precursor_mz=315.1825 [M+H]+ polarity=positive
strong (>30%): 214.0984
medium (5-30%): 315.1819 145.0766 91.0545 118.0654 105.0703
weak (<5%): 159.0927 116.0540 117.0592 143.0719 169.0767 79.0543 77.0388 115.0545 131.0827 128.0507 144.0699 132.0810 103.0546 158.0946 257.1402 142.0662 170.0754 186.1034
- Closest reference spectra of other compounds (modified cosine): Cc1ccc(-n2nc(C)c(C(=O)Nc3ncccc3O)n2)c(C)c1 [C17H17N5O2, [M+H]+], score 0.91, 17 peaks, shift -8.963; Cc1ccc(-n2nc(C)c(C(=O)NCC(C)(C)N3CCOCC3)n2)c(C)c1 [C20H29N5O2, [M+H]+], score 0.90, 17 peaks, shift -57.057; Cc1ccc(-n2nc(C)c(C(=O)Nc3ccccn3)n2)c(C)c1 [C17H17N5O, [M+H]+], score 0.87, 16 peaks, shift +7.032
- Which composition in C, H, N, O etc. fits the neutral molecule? C17H22N4O2
- Label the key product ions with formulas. 214.0984 C12H12N3O+; 105.0703 C8H9+; 91.0545 C7H7+
- Calculate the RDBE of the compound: 9
- Notes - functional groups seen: amide; benzene ring; morpholine
- Inferred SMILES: Cc1ccc(-n2nc(C)c(C(=O)N3CCOCC3C)n2)c(C)c1
- MS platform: Bruker timsTOF Pro 2
- CE: 20/40/60 eV combined
- CCS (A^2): 178.6
